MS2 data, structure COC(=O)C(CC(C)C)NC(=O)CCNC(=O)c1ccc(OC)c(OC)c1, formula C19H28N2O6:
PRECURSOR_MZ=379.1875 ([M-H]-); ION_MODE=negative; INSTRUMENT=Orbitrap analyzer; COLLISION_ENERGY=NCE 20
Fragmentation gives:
154.0860 (7), 166.0860 (50), 180.0652 (100), 259.1437 (2), 303.1693 (5), 347.1591 (26)
